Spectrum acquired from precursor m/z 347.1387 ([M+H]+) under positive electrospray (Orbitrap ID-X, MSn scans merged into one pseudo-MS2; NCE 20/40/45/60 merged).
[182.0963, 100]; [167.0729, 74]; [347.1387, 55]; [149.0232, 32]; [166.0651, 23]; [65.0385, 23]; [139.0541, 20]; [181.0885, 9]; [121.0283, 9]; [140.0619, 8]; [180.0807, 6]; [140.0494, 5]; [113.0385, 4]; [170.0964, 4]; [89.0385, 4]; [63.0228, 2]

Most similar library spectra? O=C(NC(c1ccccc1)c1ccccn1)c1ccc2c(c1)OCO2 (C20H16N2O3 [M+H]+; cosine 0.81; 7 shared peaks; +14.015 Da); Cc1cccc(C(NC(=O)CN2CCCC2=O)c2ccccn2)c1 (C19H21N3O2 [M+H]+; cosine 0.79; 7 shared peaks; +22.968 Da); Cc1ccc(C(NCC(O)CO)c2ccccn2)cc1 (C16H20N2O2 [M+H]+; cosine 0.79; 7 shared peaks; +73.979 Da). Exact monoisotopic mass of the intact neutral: 346.1317. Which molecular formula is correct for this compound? C21H18N2O3. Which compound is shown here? N-{[2-(3-METHYLPHENYL)PYRIDIN-3-YL]METHYL}-2H-1,3-BENZODIOXOLE-5-CARBOXAMIDE. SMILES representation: Cc1cccc(-c2ncccc2CNC(=O)c2ccc3c(c2)OCO3)c1.
